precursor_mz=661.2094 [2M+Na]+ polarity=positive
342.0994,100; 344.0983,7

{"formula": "C14H17N5O2S", "rdbe": "9", "instrument": "Bruker timsTOF Pro 2", "collision_energy": "20 eV", "ccs": "264.5"}
